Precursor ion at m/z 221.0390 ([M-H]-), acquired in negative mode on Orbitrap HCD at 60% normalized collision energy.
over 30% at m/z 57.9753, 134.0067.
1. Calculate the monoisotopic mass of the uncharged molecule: 222.0463
2. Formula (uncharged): C10H10N2O2S
3. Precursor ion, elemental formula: C10H9N2O2S-
4. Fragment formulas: 134.0067 C7H4NS-
5. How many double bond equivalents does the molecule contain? 7
6. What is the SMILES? CN(CC(=O)O)c1nc2ccccc2s1
